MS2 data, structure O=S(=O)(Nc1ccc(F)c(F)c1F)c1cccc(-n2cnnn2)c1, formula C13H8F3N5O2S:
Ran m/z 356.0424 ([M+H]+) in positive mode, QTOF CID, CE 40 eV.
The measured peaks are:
strong (>30%): 118.0536 146.0594 146.0222 [C6H3F3N+] 147.0296 119.0110
medium (5-30%): 117.0455 103.0424 91.0423 202.0474 76.0314
weak (<5%): 313.0258 90.0348 126.0154 [C6H2F2N+] 243.0622
CCS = 177.6
